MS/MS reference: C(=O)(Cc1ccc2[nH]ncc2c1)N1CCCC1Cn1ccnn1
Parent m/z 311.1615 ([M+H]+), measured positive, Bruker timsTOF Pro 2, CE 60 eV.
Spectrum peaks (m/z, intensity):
High (30-100%): m/z 131.0609 [C8H7N2+]
Mid (5-30%): m/z 77.0394 [C6H5+]; 84.0816 [C5H10N+]; 104.0502 [C7H6N+]
Low (0-5%): m/z 103.0548
Ion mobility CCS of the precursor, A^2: 167.6
